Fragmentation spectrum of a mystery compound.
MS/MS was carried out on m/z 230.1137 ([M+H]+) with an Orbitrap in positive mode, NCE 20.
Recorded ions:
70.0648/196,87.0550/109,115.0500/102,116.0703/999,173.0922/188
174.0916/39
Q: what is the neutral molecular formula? C9H15N3O4. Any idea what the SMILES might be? C(=O)(O)C1CCCN1C(=O)CNC(=O)CN. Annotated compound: H-Gly-Gly-Pro-OH.
